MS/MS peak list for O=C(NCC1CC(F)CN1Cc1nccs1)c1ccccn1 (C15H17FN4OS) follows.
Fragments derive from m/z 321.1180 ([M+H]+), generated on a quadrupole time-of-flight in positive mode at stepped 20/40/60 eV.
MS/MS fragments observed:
strong (>30%): 321.1187 [C15H18FN4OS+] 236.1203 [C12H15FN3O+]
medium (5-30%): 301.1130 [C15H17N4OS+] 216.1140 [C12H14N3O+] 207.0934 [C11H12FN2O+] 199.0715 [C9H12FN2S+] 187.0877 [C11H11N2O+] 173.0718 [C10H9N2O+] 135.0563 [C7H7N2O+] 114.0722 [C6H9FN+] 106.0297 [C6H4NO+] 102.0722 [C5H9FN+] 98.0070 94.0662 78.0351
weak (<5%): 206.1093 [C11H13FN3+] 161.0716 [C9H9N2O+] 149.0719 [C8H9N2O+] 82.0663 [C5H8N+] 80.0506
CCS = 169.2
